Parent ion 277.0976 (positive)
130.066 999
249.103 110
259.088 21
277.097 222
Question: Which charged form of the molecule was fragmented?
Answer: [M+H-CH3OH]+
Question: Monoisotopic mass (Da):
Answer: 308.1161
Question: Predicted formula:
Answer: C18H16N2O3
Question: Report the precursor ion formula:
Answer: C17H13N2O2+
Question: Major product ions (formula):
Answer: 249.103 C16H13N2O+, 130.066 C9H8N+
Question: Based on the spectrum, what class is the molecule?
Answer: Benzene and substituted derivatives
Question: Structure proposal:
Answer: COC(=O)c1ccccc1NC(=O)Cc1c[nH]c2ccccc12
Question: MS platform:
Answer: Bruker timsTOF Pro 2
Question: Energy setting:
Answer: 20 eV
Question: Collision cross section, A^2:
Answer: 160.3
